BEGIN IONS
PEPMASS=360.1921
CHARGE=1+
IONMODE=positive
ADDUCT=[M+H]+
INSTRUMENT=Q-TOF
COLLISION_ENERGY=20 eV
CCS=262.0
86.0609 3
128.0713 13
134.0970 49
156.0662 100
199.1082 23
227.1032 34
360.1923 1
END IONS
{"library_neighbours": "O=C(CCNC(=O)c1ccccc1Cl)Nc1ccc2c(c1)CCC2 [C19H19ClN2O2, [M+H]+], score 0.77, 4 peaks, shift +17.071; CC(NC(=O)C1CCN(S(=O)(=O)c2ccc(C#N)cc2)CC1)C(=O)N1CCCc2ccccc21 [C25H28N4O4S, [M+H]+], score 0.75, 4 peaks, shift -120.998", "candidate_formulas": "C19H25N3O4 (+0.9 ppm), C11H26FN5O7 (+8.9 ppm), C22H27ClFN (+9.0 ppm); 49 CHNOPSFCl formulas within 10 ppm", "formula": "C19H25N3O4", "fragments": "227.1032 C10H15N2O4+, 199.1082 C9H15N2O3+, 156.0662 C7H10NO3+, 134.0970 C9H12N+, 128.0713 C6H10NO2+", "smiles": "CC(=O)N1CC(O)CC1C(=O)NC(C)C(=O)N1c2ccccc2CC1C"}
